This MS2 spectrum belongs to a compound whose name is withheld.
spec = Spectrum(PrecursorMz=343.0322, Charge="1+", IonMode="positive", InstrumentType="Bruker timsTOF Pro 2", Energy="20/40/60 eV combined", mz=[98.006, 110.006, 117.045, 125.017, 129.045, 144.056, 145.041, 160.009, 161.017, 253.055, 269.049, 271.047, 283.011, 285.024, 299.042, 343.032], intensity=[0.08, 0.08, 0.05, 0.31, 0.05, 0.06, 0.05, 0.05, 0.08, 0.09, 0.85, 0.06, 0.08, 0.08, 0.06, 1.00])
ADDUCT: [M+H]+
NEUTRAL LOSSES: C2H4O2 (acetic acid) to 283.011
FORMULA: C15H10N4O2S2
SMILES: n12nc(-c3cccs3)nc1c1ccccc1nc2SCC(=O)O
